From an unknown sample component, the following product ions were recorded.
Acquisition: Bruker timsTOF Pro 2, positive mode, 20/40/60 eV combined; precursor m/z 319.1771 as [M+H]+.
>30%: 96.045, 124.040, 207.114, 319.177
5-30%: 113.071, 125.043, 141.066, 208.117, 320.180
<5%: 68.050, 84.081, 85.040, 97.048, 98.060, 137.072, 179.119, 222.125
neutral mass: 318.1692
formula: C16H22N4O3
rdbe: 8
smiles: CCn1cc(OC2CCCC2NC(=O)c2oc(C)nc2C)cn1
name: N-[(1S,2R)-2-[(1-ethyl-1H-pyrazol-4-yl)oxy]cyclopentyl]-2,4-dimethyl-1,3-oxazole-5-carboxamide
